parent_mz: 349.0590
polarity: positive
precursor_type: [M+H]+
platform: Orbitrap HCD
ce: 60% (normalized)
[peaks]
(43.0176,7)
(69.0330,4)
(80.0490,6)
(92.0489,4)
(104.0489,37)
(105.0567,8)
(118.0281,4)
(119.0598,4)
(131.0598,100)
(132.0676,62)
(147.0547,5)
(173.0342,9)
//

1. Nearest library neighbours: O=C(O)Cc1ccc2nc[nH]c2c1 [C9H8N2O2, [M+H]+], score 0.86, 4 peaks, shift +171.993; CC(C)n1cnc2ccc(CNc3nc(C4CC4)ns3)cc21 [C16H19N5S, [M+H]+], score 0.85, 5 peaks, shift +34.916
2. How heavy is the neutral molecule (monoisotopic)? 348.0528
3. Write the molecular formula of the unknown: C14H12N4O5S
4. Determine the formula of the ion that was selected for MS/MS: C14H13N4O5S+
5. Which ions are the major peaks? 92.0489 C6H6N+; 69.0330 C4H5O+
6. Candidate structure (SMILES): Cc1oc(C(=O)O)cc1S(=O)(=O)Nc1ccccc1-n1ccnn1
